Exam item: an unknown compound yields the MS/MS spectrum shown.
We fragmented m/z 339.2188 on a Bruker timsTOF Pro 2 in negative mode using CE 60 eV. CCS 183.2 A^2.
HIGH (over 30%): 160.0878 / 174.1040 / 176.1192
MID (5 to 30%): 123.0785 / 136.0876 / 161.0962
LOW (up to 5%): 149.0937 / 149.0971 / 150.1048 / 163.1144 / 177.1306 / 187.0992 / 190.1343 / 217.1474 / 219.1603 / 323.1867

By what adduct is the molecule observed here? [M-H]-
What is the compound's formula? C20H28N4O
Translate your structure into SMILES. CC(C)c1n[nH]c(C2CN(Cc3ccc(CO)cc3)CC2C2CC2)n1
Can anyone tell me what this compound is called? (4-{[(3R,4R)-3-cyclopropyl-4-[3-(propan-2-yl)-1H-1,2,4-triazol-5-yl]pyrrolidin-1-yl]methyl}phenyl)methanol
